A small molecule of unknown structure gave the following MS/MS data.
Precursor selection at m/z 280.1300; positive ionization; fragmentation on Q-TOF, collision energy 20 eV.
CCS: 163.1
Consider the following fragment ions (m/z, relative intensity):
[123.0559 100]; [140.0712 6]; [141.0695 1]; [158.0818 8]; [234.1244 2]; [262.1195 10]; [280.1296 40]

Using [M+H]+, the arithmetic 280.1300 - 1.0073 gives 279.1227 Da for M.
Formula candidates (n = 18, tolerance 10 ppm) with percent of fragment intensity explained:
C13H17N3O4 +2.9 ppm, 99%
C11H19F2N3OS +3.7 ppm, 94%
C11H14FN7O -6.0 ppm, 80%
C11H19F2N3OS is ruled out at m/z 140.0712, a fragment that C13H17N3O4 explains as C7H10NO2+.
Scoring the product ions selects C13H17N3O4 (mass error +2.9 ppm, RDBE 7).
Candidate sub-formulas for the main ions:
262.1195 C13H16N3O3+, loss of water (H2O)
158.0818 C7H12NO3+, loss of C6H6N2O
140.0712 C7H10NO2+, loss of C6H8N2O2
123.0559 C6H7N2O+, loss of C7H11NO3
All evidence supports C13H17N3O4 with the connectivity Cc1n[nH]c(C(=O)N2CC3COCC3(C(=O)O)C2)c1C.
